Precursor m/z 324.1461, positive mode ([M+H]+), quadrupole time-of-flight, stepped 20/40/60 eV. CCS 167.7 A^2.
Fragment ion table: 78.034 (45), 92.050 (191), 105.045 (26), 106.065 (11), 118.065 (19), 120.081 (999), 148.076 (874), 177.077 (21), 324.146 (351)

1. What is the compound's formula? C17H17N5O2
2. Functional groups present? amide; pyridine
3. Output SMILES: O=C(CCCc1ccccn1)NCc1nc(-c2ccccn2)no1
